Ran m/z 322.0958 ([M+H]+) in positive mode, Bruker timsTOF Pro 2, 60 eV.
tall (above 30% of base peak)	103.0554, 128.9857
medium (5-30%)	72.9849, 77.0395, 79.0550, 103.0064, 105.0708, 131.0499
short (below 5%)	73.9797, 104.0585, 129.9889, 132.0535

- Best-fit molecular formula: C15H16ClN3O3
- What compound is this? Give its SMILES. CCn1ncc(Cl)c1C(=O)NCCc1ccc(C(=O)O)cc1
